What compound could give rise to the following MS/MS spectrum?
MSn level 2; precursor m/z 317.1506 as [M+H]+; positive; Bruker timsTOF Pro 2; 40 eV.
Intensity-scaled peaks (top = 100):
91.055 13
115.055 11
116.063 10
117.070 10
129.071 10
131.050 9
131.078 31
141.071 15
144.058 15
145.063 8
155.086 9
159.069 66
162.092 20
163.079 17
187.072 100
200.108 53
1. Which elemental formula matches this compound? C17H20N2O4
2. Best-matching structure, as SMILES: C=CCOc1ccc(C2NC(=O)NC(C)=C2C(=O)OCC)cc1
3. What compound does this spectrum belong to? ethyl 6-methyl-2-oxo-4-[4-(prop-2-en-1-yloxy)phenyl]-1,2,3,4-tetrahydropyrimidine-5-carboxylate
